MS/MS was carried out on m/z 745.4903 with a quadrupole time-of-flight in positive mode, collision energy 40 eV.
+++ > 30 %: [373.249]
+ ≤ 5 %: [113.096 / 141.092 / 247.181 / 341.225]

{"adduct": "[2M+H]+", "formula": "C22H32N2O3", "fragments": "373.249 C22H33N2O3+, 141.092 C8H13O2+", "smiles": "COCCC1(C(=O)Nc2ccc(C(=O)N3CCCC(C)C3)cc2C)CCC1"}
